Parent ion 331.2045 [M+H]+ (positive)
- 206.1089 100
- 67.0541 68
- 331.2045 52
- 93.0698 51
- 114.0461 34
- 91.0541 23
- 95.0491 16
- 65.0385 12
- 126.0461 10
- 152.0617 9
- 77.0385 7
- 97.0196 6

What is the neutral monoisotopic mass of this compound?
330.1968
Formula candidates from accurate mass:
C19H26F4 (+0.5 ppm), C17H23FN6 (+1.2 ppm), C14H24F2N6O (-2.2 ppm); 11 CHNOPSFCl formulas within 5 ppm
Write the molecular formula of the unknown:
C17H23FN6
Please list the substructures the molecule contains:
piperidine; pyrrolidine; pyrimidine; aryl fluoride
Best-matching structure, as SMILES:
CC(C)(C)c1cn(C2CC3CCC(C2)N3c2ncncc2F)nn1
Which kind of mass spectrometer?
Orbitrap ID-X, MSn scans merged into one pseudo-MS2
Which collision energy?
stepped or merged NCE 20/30/40/60
